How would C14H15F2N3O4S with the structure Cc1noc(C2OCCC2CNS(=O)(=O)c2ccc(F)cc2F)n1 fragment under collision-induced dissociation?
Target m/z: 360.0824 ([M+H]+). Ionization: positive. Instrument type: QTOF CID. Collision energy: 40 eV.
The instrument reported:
above 30% of base peak: 176.982 | 5-30%: 83.049, 129.015, 206.009 | below 5%: 71.049, 113.020, 178.978
